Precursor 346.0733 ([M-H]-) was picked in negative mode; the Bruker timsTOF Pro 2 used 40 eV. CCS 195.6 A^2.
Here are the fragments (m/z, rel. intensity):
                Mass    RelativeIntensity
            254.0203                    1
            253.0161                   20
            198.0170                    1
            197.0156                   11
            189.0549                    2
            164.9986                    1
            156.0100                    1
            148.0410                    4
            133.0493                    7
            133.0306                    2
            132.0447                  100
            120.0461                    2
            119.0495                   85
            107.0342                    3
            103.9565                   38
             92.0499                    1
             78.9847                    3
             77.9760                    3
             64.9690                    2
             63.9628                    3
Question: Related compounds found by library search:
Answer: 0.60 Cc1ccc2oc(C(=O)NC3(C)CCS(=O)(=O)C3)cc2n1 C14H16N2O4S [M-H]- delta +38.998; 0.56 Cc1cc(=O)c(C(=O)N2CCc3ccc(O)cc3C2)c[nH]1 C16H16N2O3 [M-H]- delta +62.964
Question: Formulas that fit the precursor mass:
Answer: C12H18ClN5O3S (-3.8 ppm), C17H17NO5S (-6.2 ppm), C9H19ClFN5O4S (-7.1 ppm); 92 CHNOPSFCl formulas within 10 ppm
Question: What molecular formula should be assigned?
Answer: C17H17NO5S
Question: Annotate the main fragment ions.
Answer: 253.0161 C11H9O5S-, 197.0156 C8H7NO3S-, 132.0447 C8H6NO-, 119.0495 C8H7O-, 103.9565 C2O3S-, 78.9847 CH3O2S-, 63.9628 O2S-
Question: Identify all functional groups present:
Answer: amide; sulfone; benzene ring
Question: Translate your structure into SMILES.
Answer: O=C(CS(=O)(=O)Cc1cccc2c1OCCO2)Nc1ccccc1
